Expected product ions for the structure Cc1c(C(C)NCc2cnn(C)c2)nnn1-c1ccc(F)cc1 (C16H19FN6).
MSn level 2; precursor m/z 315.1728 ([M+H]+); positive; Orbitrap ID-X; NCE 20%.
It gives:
95.0604, 72 <C5H7N2+>; 112.0869, 4 <C5H10N3+>; 136.0558, 49; 161.0636, 5; 176.0872, 100; 204.0934, 15 <C11H11FN3+>
